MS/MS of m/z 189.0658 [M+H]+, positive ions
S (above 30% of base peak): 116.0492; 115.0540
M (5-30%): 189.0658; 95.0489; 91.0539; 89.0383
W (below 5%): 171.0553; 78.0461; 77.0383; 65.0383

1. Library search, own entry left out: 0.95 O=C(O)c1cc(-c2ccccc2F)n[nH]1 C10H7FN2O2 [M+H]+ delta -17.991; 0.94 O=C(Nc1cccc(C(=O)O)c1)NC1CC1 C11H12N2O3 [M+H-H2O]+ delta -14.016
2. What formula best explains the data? C10H8N2O2
3. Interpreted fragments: 77.0383 C6H5+
4. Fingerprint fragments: 77.0383 = phenyl
5. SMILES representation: O=C(O)c1cc(-c2ccccc2)n[nH]1
6. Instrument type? Orbitrap ID-X
7. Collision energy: NCE 60%
